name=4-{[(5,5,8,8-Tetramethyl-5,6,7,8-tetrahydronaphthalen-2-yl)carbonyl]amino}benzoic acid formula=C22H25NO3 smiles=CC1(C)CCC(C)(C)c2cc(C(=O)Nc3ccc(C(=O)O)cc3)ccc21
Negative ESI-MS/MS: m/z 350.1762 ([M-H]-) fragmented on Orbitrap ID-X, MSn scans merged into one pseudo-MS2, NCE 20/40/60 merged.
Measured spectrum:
350.1745 999
290.1538 471
306.1851 397
276.1381 339
334.1435 291
320.1278 210
171.1173 51
92.0501 50
41.9981 49
118.0293 47
157.1017 40
274.1225 34
318.1121 29
306.1127 21
